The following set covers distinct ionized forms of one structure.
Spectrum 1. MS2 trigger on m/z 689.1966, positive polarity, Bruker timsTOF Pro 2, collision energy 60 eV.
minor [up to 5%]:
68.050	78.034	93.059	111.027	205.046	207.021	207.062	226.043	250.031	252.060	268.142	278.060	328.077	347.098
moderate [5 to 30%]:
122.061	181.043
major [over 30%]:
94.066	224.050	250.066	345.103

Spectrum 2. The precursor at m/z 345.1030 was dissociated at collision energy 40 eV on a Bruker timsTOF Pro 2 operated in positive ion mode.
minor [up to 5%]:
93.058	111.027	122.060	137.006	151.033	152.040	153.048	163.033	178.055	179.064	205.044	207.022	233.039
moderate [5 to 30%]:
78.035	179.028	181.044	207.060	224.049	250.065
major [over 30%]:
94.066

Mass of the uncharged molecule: 344.0947 from 689.1966 as [2M+H]+; 344.0957 from 345.1030 as [M+H]+.
{"formula": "C16H16N4O3S", "fragments": "from the [2M+H]+ precursor, 181.043 C8H9N2OS+, 122.061 C7H8NO+, 94.066 C6H8N+", "smiles": "Cc1oc(C(N)=O)cc1-c1csc(NC(=O)C(C)n2cccc2)n1"}
